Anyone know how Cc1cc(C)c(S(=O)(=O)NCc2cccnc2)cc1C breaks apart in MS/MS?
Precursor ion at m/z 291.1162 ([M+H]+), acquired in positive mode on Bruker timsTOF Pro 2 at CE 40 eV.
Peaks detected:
107.0607 / 100.0 "C6H7N2+" | 79.0422 / 48.8 "C5H5N+" |
108.0684 / 31.1 "C6H8N2+" | 80.0497 / 17.5 "C5H6N+" |
92.0497 / 10.9 "C6H6N+" | 119.0860 / 10.0 "C9H11+" |
291.1168 / 9.2 "C15H19N2O2S+" | 105.0700 / 4.9 "C8H9+" |
91.0542 / 4.9 | 93.0577 / 4.5 "C6H7N+"
Ion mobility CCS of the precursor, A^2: 172.5
